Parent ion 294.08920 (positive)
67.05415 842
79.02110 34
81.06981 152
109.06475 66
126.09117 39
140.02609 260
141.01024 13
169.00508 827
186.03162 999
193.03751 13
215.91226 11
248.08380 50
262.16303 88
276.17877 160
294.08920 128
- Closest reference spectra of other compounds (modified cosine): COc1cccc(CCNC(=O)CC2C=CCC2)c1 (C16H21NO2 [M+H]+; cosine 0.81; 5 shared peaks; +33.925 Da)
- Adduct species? [M+H]+
- Formulas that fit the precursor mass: C15H16ClNO3 (+0.2 ppm), C7H18Cl2FN5O2 (-0.8 ppm), C12H17ClFNO4 (-3.7 ppm), C11H17F2N3S2 (-4.3 ppm); 21 CHNOPSFCl formulas within 5 ppm
- What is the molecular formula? C15H16ClNO3
- Rings/DBs: 8
- SMILES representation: O=C(CC1C=CCC1)NC(C(=O)O)c1ccc(Cl)cc1
- Instrument: Orbitrap ID-X
- CE: NCE 20%
